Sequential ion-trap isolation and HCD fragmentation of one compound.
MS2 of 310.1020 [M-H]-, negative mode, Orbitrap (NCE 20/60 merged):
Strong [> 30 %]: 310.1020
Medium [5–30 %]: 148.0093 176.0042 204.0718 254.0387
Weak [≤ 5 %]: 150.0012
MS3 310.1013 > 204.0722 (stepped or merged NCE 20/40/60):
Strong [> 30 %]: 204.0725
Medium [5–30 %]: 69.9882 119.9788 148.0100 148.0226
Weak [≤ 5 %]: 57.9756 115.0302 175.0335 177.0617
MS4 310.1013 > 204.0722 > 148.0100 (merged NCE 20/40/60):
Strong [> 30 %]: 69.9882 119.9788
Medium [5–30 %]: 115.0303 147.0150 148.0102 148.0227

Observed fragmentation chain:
C17H16N3OS- -(C6H4NO)-> C11H12N2S- -(C4H8)-> C7H4N2S-
FORMULA	C17H17N3OS
SMILES	C1Cc2c(sc(NC(=O)c3ccncc3)c2C#N)CC1CC
